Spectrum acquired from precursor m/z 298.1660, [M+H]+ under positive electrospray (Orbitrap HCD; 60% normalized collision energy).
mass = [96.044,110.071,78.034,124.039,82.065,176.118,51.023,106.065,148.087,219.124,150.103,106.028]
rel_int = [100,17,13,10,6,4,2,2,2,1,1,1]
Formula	C16H19N5O
Smiles	O=C(c1ccccn1)N1CCC(c2nnc3n2CCC3)CC1
